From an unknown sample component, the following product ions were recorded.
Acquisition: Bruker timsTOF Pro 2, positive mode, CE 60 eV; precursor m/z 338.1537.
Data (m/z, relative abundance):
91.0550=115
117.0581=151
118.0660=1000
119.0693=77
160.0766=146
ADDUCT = [M+H]+
FORMULA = C16H23N3O3S
SMILES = CC(=O)N1CCc2ccc(S(=O)(=O)N3CCC(N)CC3C)cc21
